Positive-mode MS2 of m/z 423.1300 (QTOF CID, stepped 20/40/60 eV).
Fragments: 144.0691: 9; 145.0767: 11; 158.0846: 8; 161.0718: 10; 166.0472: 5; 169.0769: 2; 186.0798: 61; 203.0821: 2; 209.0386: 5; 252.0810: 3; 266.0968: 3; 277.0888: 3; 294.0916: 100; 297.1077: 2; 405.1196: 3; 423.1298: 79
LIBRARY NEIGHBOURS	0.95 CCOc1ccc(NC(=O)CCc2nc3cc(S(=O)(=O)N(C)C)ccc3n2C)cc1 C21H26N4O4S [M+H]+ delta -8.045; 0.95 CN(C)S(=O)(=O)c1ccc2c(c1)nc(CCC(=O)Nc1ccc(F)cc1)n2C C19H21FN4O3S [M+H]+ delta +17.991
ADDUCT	[M+H]+
CANDIDATE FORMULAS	C19H20F2N4O3S (+0.7 ppm), C13H26Cl2F2N6OS (-1.6 ppm), C14H27FO11S (-7.3 ppm), C18H22N4O6S (-7.8 ppm), C14H25ClF2N2O8 (-9.5 ppm); 230 CHNOPSFCl formulas within 10 ppm
FORMULA	C19H20F2N4O3S
NEUTRAL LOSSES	H2O (water) to 405.1196
SMILES	c1c(NC(=O)CCc2nc3cc(S(=O)(=O)N(C)C)ccc3n2C)ccc(F)c1F
NAME	N-(3,4-difluorophenyl)-3-[5-(dimethylsulfamoyl)-1-methyl-1H-1,3-benzodiazol-2-yl]propanamide
